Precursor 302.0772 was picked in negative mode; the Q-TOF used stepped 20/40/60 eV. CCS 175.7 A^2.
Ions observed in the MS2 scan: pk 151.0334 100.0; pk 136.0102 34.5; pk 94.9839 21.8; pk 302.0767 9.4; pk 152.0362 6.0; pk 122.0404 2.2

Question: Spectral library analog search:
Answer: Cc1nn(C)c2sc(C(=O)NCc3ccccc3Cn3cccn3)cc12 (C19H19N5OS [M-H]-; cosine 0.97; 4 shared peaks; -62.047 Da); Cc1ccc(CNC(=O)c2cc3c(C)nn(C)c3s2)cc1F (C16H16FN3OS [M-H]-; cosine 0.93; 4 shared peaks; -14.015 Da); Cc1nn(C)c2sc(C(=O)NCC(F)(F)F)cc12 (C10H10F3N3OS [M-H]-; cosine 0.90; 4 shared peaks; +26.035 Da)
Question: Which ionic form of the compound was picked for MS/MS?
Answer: [M-H]-
Question: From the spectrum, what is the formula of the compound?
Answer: C15H14FN3OS
Question: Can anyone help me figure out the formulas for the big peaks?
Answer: 151.0334 C7H7N2S-, 136.0102 C6H4N2S-
Question: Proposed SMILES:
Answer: n1c(C)c2cc(C(=O)NCc3ccc(F)cc3)sc2n1C
